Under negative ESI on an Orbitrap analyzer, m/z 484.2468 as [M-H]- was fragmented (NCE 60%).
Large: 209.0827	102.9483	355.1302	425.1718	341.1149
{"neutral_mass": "485.2539", "precursor_ion": "C27H30N7O2-", "formula": "C27H31N7O2", "smiles": "C=CC(=O)Nc1cc(Nc2nccc(-c3c[nH]c4ccccc34)n2)c(OC)cc1N(C)CCN(C)C"}
